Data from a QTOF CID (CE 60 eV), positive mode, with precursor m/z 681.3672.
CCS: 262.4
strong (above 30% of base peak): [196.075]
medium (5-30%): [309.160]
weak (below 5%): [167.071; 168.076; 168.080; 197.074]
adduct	[2M+H]+
formula	C20H24N2O3
smiles	c1cc(C(=O)N2CC(OC)CC2COC)c(C)c(-c2ccccn2)c1
name	2-{3-[(2S,4R)-4-methoxy-2-(methoxymethyl)pyrrolidine-1-carbonyl]-2-methylphenyl}pyridine
